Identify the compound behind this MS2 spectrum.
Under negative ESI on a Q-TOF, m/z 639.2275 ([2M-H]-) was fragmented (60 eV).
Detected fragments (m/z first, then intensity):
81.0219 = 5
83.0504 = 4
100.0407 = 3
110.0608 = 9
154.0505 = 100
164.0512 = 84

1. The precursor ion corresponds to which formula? C32H33F2N4O8-
2. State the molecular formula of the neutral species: C16H17FN2O4
3. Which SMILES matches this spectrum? O=C(CCN1C(=O)CCc2cc(F)ccc21)NC1(C(=O)O)CC1
